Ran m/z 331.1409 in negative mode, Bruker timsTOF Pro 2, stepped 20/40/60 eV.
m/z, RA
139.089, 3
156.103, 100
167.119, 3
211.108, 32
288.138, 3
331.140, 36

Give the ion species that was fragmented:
[M-H]-
Q: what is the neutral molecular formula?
C16H20N4O4
Canonical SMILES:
O=C(O)CCC1CCCCN1C(=O)Cn1nc2ccccn2c1=O
